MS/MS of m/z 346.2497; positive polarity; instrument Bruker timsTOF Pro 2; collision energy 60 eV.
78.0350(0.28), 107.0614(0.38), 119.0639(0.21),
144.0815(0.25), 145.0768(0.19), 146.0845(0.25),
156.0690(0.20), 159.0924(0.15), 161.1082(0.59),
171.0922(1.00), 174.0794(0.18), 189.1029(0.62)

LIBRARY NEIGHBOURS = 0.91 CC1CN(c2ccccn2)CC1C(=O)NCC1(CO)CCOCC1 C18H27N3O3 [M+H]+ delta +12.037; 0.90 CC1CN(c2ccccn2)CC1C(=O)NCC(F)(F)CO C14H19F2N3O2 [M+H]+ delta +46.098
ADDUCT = [M+H]+
FORMULA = C20H31N3O2
FRAGMENTS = 189.1029 C11H13N2O+; 171.0922 C11H11N2+; 161.1082 C10H13N2+; 156.0690 C10H8N2+; 146.0845 C9H10N2+; 144.0815 C10H10N+; 107.0614 C6H7N2+; 78.0350 C5H4N+
SMILES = CC1CN(c2ccccn2)CC1C(=O)N1CCC(C(C)(C)C)C(O)C1
